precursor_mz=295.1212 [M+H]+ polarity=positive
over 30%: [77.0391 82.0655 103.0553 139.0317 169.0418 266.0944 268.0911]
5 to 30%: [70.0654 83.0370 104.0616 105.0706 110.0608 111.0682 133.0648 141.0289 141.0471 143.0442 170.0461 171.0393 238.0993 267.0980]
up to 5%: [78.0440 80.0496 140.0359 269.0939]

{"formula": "C15H19ClN2O2", "smiles": "Cc1cc(OCC(=O)NC2C3CNCC32)cc(C)c1Cl", "name": "N-[(1R,5S,6R)-3-azabicyclo[3.1.0]hexan-6-yl]-2-(4-chloro-3,5-dimethylphenoxy)acetamide", "instrument": "Bruker timsTOF Pro 2", "collision_energy": "stepped 20/40/60 eV", "ccs": "188.4"}
